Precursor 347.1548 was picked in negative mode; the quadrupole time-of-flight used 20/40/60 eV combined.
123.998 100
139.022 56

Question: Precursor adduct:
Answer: [M-H]-
Question: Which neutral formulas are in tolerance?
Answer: C17H24N4O2S (+0.2 ppm), C18H30Cl2O2 (-0.6 ppm), C12H24F4N4OS (+4.0 ppm), C20H20N4O2 (+9.9 ppm); 55 CHNOPSFCl formulas within 10 ppm
Question: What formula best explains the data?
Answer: C17H24N4O2S
Question: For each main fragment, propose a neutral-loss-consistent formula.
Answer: 139.022 C7H7OS-
Question: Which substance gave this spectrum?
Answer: (3R,5S)-5-(5-ethyl-1H-1,2,4-triazol-3-yl)-1-{2-[4-(methylsulfanyl)phenoxy]ethyl}pyrrolidin-3-ol
Question: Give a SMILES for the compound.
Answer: CCc1nc(C2CC(O)CN2CCOc2ccc(SC)cc2)n[nH]1
